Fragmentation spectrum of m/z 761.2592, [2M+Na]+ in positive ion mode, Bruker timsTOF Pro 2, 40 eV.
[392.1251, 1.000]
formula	C16H23N3O5S
